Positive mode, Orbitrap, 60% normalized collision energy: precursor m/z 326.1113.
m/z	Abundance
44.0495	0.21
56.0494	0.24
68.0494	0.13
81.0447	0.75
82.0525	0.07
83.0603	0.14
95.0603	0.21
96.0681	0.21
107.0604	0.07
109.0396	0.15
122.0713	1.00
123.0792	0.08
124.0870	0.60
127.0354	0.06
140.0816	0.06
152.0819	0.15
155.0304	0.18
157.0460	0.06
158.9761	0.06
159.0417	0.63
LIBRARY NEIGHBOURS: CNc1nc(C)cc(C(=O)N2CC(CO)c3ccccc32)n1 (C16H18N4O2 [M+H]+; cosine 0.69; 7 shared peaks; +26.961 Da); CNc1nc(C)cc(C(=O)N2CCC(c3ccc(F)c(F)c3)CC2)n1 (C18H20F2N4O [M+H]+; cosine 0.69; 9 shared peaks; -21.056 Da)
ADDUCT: [M+H]+
FORMULA: C15H14F3N3O2
SMILES: O=C(C(O)c1cccc(C(F)(F)F)c1)N1CCn2ccnc2C1
